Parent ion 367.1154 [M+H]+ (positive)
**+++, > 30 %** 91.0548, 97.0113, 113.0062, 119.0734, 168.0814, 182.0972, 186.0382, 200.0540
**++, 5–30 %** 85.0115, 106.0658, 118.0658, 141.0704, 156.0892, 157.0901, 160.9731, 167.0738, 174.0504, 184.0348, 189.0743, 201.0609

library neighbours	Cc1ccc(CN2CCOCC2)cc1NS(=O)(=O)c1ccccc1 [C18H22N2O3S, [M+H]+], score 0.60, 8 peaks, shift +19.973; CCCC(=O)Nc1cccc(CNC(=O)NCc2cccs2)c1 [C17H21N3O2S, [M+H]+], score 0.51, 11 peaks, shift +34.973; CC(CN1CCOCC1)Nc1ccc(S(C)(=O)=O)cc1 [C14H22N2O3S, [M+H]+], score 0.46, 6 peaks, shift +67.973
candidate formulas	C17H22N2O3S2 (+2.6 ppm), C15H19N4O5P (-3.2 ppm), C12H22F4N2O2S2 (+6.1 ppm); 128 CHNOPSFCl formulas within 10 ppm
formula	C17H22N2O3S2
fragments	160.9731 C5H5O2S2+, 141.0704 C11H9+, 119.0734 C8H9N+, 118.0658 C8H8N+, 106.0658 C7H8N+, 97.0113 C5H5S+, 91.0548 C7H7+, 85.0115 C4H5S+
diagnostic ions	91.0548 = benzyl/tropylium
smiles	Cc1ccc(S(=O)(=O)Nc2cc(CN3CCOCC3)ccc2C)s1
instrument	Bruker timsTOF Pro 2
collision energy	60 eV
ccs	181.7
